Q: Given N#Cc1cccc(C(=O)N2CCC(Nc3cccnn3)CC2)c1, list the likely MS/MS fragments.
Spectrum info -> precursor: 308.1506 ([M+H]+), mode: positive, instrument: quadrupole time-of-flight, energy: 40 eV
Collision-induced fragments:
130.0295:100%[C8H4NO+]  102.0346:17%[C7H4N+]
96.0566:7%[C4H6N3+]  159.0561:3%[C9H7N2O+]
213.1028:3%[C13H13N2O+]
Ion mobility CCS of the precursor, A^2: 171.6
